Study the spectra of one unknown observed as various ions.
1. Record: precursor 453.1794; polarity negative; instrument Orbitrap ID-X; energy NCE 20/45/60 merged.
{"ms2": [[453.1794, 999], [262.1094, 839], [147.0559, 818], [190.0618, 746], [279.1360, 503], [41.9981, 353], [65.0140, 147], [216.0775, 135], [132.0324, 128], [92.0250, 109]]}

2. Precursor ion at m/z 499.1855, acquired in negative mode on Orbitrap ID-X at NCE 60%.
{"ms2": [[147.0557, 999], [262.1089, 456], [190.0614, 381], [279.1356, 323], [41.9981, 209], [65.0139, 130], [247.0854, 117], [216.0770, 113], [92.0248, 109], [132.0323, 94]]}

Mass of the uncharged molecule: 454.1867 from 453.1794 as [M-H]-, 454.1873 from 499.1855 as [M+HCOO]-.
Which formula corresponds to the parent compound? C24H22N8O2. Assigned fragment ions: from the [M-H]- precursor, 279.1360 C15H15N6-; 262.1094 C15H12N5-; 190.0618 C9H8N3O2-; 147.0559 C8H7N2O-; 41.9981 CNO-. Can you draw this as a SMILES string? Cn1c(=O)[nH]c2ccc(C(=O)NCCC3CN(c4ncnc5[nH]ncc45)c4ccccc43)cc21.
